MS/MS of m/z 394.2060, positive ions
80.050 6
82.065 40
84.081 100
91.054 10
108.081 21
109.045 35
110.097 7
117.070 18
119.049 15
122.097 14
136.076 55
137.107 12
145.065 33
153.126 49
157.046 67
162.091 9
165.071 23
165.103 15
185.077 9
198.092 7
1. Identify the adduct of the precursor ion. [M+H]+
2. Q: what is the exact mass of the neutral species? 393.1976
3. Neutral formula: C19H25F2N5O2
4. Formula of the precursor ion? C19H26F2N5O2+
5. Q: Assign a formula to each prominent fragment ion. 157.046 C8H7F2O+; 84.081 C5H10N+; 82.065 C5H8N+
6. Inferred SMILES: CCC(NC(=O)c1nnn(C2CCNCC2)c1C)c1ccccc1OC(F)F
7. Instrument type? Bruker timsTOF Pro 2
8. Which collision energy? 40 eV
9. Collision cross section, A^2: 204.5
